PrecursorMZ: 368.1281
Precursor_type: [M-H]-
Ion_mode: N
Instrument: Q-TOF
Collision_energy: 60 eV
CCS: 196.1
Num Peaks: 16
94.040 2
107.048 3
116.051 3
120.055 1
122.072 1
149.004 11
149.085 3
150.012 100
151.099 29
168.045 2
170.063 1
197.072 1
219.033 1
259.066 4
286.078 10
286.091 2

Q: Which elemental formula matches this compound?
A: C19H20ClN5O
Q: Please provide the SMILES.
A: c1(C2CCN(C(=O)c3[nH]c4ccccc4c3Cl)CC2)nncn1C1CC1
